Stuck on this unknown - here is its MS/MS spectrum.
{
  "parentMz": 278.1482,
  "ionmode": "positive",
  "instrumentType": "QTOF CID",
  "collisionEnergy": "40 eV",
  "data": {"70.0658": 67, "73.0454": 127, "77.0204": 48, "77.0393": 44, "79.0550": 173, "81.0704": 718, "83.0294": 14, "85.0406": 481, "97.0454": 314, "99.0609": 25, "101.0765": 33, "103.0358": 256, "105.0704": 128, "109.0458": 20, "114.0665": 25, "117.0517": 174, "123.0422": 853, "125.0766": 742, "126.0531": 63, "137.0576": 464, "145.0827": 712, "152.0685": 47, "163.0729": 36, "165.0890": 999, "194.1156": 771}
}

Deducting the [M+H]+ adduct from the precursor gives 278.1482 - 1.0073 = 277.1409 Da.
Candidates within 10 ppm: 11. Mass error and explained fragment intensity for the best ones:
C12H18F3N3O +2.6 ppm, 93%
C10H15N9O +3.5 ppm, 70%
C15H17F2N3 +6.7 ppm, 49%
Annotation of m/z 125.0766 as C8H10F+ requires C12H18F3N3O; C10H15N9O cannot supply it.
C12H18F3N3O accounts for the largest share of fragment intensity and is selected (+2.6 ppm, RDBE 4).
Annotated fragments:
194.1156 C9H15F3N+, loss of C3H4N2O
165.0890 C8H12F3+, loss of C4H7N3O
145.0827 C8H11F2+, loss of C4H8FN3O
125.0766 C8H10F+, loss of C4H9F2N3O
123.0422 C5H6F3+, loss of C7H13N3O
85.0406 C3H5N2O+, loss of C9H14F3N
81.0704 C6H9+, loss of C6H10F3N3O
Which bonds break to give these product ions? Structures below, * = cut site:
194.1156 *CNC1CCCCC1CC(F)(F)F
165.0890 *C1CCCCC1CC(F)(F)F
123.0422 *CCC(*)CC(F)(F)F
85.0406 *c1nc(C)no1
Identified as Cc1noc(CNC2CCCCC2CC(F)(F)F)n1 (molecular formula C12H18F3N3O).
